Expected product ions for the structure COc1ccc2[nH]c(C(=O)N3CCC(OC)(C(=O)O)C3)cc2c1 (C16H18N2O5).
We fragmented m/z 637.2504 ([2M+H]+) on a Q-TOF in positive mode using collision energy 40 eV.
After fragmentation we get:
100.0749   14; 172.0632   23; 174.0558   76; 319.1293   100
